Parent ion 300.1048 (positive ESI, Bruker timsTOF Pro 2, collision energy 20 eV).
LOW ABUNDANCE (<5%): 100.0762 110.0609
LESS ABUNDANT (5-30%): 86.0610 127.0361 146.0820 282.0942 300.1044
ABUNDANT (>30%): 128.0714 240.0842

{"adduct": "[M+H]+", "formula": "C14H15F2NO4", "smiles": "O=C(O)CC1CN(C(=O)Cc2cc(F)ccc2F)CCO1"}
